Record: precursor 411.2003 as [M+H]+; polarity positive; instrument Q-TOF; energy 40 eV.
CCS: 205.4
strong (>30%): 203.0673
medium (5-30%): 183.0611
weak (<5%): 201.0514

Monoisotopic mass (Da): 410.1918
Which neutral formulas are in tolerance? C15H31FN6O2S2 (-0.9 ppm), C23H27FN4S (-2.5 ppm), C23H24F2N4O (+2.9 ppm), C20H28F2N4OS (-5.3 ppm); 109 CHNOPSFCl formulas within 10 ppm
Formula: C23H24F2N4O
Which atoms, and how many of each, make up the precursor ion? C23H25F2N4O+
Enter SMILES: Cc1cc(C(=O)N2CCN(C(c3ccc(F)cc3)c3ccc(F)cc3)CC2)nn1C
